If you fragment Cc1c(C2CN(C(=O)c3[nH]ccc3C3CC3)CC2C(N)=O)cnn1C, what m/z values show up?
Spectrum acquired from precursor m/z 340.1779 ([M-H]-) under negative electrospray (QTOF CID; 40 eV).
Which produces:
m/z & Intensity \\
149.072 & 100 \\
106.066 & 16 \\
161.071 & 15 \\
147.056 & 14 \\
131.061 & 12 \\
190.098 & 8 \\
164.082 & 8 \\
135.091 & 5 \\
207.126 & 3 \\
105.046 & 2 \\
CCS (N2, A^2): 188.5
